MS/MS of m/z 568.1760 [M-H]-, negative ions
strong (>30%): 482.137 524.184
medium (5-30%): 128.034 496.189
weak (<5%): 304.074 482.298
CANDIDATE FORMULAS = C28H31N3O8S (+0.2 ppm), C18H35ClF2N5O9P (+0.7 ppm), C22H32N7O7PS (+2.0 ppm), C27H26F3N7O2S (+2.1 ppm), C23H32ClF4N5O3S (-3.1 ppm); 274 CHNOPSFCl formulas within 5 ppm
FORMULA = C28H31N3O8S
PRECURSOR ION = C28H30N3O8S-
NAME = Firsocostat
SMILES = COc1ccccc1C(Cn1c(=O)n(C(C)(C)C(=O)O)c(=O)c2c(C)c(-c3ncco3)sc21)OC1CCOCC1
INSTRUMENT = Orbitrap ID-X
COLLISION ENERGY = NCE 20%
